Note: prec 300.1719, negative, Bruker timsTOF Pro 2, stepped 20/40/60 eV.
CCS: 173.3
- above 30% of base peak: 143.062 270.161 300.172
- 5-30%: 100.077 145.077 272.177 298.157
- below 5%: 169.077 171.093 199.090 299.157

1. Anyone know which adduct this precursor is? [M-H]-
2. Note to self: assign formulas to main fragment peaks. 272.177 C16H22N3O-, 270.161 C16H20N3O-, 143.062 C9H7N2-
3. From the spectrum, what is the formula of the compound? C17H23N3O2
4. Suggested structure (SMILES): CC(C)(C)C(=O)NCCNc1nc2ccccc2cc1CO
